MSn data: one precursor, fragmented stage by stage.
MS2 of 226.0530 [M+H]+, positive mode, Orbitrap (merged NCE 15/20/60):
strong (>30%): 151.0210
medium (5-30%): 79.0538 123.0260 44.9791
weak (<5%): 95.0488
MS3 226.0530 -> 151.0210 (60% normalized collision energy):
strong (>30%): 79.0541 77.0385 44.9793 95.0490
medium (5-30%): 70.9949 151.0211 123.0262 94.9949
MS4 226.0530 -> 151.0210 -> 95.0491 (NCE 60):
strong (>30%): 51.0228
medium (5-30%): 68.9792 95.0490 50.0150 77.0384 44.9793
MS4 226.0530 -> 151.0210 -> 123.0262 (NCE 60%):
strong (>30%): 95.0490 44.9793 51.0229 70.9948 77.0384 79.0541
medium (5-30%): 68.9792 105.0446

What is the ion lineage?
C10H12NO3S+ -(C2H5NO2)-> C8H7OS+ -(C2S)-> C6H7O+
C10H12NO3S+ -(C2H5NO2)-> C8H7OS+ -(CO)-> C7H7S+
Determine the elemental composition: C10H11NO3S. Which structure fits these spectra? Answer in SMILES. O=C(O)CNC(=O)c1cc2c(s1)CCC2.
